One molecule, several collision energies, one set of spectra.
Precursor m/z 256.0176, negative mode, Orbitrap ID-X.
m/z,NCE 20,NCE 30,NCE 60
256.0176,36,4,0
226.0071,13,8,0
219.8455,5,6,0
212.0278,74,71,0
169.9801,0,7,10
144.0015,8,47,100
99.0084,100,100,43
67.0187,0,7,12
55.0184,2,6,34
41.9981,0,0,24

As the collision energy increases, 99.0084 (C4H3O3-) gives way to 144.0015 (C6H4ClFN-) as the dominant ion.
Question: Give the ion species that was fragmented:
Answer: [M-H]-
Question: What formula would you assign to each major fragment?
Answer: 226.0071 C10H6ClFNO2-, 212.0278 C10H8ClFNO-, 144.0015 C6H4ClFN-, 99.0084 C4H3O3-, 67.0187 C4H3O-, 55.0184 C3H3O-, 41.9981 CNO-
Question: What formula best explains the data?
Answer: C11H9ClFNO3
Question: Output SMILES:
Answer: O=C(O)C1CC(=O)N(c2ccc(Cl)c(F)c2)C1
